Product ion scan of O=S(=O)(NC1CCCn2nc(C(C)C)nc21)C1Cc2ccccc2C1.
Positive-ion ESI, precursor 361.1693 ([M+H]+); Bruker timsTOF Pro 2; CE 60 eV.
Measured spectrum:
s, >30%:
117.0702; 115.0545; 164.1188; 91.0542; 68.0495
m, 5-30%:
122.0715; 97.0763; 70.0651
